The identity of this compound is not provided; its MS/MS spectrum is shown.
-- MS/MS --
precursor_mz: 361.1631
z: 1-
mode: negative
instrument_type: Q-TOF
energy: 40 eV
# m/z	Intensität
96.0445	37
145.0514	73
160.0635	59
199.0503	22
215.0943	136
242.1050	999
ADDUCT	[M+HCOO]-
FORMULA	C15H20N6O2
SMILES	CNC(=O)CC1(O)CCCN(c2cncc(-n3cccn3)n2)C1
